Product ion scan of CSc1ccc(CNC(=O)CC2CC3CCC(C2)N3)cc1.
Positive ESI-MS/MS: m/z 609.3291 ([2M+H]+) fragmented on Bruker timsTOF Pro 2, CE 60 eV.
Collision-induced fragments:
| m/z | rel. int. | ion |
|---|---|---|
| 109.1027 | 99 | C8H13+ |
| 110.0958 | 41 |  |
| 121.0119 | 57 | C7H5S+ |
| 137.0426 | 174 | C8H9S+ |
| 148.0691 | 43 |  |
| 152.1068 | 999 |  |
Collision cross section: 235.1
